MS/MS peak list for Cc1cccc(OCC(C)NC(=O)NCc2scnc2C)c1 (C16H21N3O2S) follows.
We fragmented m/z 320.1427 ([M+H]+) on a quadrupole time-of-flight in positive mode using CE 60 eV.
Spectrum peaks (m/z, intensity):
85.0106 : 0.22; 86.0060 : 0.12; 91.0544 : 0.14; 100.0219 : 0.27; 112.0219 : 0.55; 113.0297 : 1.00; 127.0329 : 0.10; 155.0279 : 0.70
CCS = 171.2
